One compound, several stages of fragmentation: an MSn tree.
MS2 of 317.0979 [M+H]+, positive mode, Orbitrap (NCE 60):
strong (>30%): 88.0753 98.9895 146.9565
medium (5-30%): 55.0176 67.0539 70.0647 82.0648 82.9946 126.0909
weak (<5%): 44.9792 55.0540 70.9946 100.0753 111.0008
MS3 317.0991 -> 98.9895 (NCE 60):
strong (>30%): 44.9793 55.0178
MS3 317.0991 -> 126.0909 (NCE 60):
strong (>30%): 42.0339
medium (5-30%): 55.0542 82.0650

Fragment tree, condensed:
C13H21N2O3S2+ -(C6H9NO2S2)-> C7H12NO+
Molecular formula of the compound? C13H20N2O3S2
SMILES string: C1COCCN1C1(CNS(=O)(=O)c2cccs2)CCC1
